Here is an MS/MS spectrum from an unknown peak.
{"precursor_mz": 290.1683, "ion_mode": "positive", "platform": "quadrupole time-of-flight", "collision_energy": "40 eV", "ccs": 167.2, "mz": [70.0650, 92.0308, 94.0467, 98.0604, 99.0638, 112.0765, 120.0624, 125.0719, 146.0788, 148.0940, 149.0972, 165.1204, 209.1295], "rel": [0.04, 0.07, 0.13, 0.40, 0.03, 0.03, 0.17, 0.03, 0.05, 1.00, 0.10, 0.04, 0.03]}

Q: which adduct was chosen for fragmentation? [M+H]+
How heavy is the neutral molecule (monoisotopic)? 289.1602
Ion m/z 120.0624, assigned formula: C5H8F2N+
Proposed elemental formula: C13H21F2N3O2
What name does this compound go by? (2R)-N-[1-(2,2-difluoroethyl)piperidin-4-yl]-6-oxopiperidine-2-carboxamide
Top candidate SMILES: O=C1CCCC(C(=O)NC2CCN(CC(F)F)CC2)N1
